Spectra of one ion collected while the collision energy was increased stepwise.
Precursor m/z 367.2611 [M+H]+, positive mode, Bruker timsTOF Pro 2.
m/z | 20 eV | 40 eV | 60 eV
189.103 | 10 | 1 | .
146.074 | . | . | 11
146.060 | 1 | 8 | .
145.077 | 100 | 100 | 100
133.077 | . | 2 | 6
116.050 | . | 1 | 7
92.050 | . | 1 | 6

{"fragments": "145.077 C9H9N2+", "formula": "C21H30N6", "smiles": "Cc1ccn2c(CN(C)CC3CCCN(C)C3c3cnn(C)c3)cnc2c1"}
